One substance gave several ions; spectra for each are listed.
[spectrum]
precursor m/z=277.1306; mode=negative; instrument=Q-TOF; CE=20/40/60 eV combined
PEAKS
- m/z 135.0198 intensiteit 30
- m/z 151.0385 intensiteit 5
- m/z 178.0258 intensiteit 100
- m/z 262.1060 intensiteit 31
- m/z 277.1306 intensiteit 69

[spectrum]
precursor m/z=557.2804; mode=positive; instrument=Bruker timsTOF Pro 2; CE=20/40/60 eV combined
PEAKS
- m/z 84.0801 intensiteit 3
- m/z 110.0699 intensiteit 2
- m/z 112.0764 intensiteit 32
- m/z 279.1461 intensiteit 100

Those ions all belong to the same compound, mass 278.1379 from 277.1306 as [M-H]-; 278.1366 from 557.2804 as [2M+H]+.
FORMULA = C13H18N4O3
FRAGMENTS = from the [2M+H]+ precursor, 279.1461 C13H19N4O3+; 112.0764 C6H10NO+; 84.0801 C5H10N+
SMILES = COc1ncc(NC(=O)C2CCNCC2)cc1C(N)=O
